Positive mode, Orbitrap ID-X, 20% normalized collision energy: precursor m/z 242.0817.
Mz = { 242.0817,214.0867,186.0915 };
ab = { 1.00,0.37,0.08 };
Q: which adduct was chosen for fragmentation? [M+H]+. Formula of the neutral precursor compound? C14H11NO3. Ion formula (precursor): C14H12NO3+. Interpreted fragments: 214.0867 C13H12NO2+, 186.0915 C12H12NO+. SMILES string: C12=C(NC(=O)C1(C)C)c1ccccc1C(=O)C2=O.
